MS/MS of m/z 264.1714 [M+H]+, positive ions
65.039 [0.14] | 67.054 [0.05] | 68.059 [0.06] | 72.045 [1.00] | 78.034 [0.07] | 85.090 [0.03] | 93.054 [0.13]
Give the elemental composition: C14H21N3O2. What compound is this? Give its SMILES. Cc1cccc(OC2CCN(C(=O)N(C)C)CC2)n1. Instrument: Bruker timsTOF Pro 2. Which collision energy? 60 eV. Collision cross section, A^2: 154.6.
